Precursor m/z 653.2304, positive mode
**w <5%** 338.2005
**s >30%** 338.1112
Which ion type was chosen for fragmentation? [2M+Na]+
Empirical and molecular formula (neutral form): C16H17N3O4
Top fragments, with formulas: 338.1112 C16H17N3NaO4+
Which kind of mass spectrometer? Bruker timsTOF Pro 2
Collision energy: 20 eV
Collision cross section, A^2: 228.5
